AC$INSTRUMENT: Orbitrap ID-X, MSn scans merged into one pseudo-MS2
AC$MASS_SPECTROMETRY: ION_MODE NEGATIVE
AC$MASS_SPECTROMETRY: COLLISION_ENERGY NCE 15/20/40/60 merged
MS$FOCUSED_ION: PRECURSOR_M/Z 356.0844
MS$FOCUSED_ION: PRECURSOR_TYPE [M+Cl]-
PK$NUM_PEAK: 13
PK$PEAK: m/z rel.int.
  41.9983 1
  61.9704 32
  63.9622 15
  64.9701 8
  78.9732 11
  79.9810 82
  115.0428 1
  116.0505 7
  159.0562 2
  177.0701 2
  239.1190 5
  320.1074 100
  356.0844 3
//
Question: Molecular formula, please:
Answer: C15H19N3O3S
Question: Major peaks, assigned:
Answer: 320.1074 C15H18N3O3S-; 79.9810 H2NO2S-; 78.9732 HNO2S-; 63.9622 O2S-; 61.9704 NOS-
Question: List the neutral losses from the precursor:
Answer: ClH (hydrogen chloride) to 320.1074
Question: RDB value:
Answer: 8
Question: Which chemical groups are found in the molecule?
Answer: amide; sulfonamide; benzene ring; indole; piperidine
Question: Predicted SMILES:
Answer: NS(=O)(=O)CC1CCCN(C(=O)c2cc3ccccc3[nH]2)C1
